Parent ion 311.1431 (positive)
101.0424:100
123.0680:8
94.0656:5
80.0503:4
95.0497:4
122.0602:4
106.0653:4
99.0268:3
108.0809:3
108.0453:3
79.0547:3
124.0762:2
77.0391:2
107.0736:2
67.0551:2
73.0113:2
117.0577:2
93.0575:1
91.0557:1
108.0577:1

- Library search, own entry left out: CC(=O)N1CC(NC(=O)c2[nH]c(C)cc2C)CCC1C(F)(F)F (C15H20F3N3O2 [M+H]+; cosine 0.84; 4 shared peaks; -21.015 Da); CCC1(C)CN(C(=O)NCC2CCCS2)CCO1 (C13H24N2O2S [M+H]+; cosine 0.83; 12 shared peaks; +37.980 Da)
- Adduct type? [M+H]+
- Provide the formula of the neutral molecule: C15H22N2O3S
- Ion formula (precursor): C15H23N2O3S+
- Note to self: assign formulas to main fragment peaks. 123.0680 C7H9NO+; 122.0602 C7H8NO+; 106.0653 C7H8N+; 101.0424 C5H9S+; 99.0268 C5H7S+; 95.0497 C6H7O+; 94.0656 C6H8N+; 80.0503 C5H6N+
- IHD? 6
- Give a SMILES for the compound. Cc1ccc(C2CN(C(=O)NC3CCCSC3)CCO2)o1
- Substance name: 2-(5-methylfuran-2-yl)-N-(thian-3-yl)morpholine-4-carboxamide
- Instrument: Bruker timsTOF Pro 2
- Energy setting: 60 eV
- CCS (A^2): 170.6
